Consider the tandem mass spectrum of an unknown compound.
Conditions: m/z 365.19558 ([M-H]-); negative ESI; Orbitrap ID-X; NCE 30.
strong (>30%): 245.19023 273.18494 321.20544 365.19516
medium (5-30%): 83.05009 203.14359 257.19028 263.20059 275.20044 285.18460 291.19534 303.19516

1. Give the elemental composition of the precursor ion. C20H29O6-
2. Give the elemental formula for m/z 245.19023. C17H25O-
3. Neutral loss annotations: CO2 (carbon dioxide) to 321.20544
4. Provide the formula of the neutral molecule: C20H30O6
5. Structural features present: lactone, alcohol, epoxide
6. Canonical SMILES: CC1CCC2(C)C(CC(O)C(O)C23CO3)C1(C)CCC1=CC(O)OC1=O
7. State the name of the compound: challenge-230
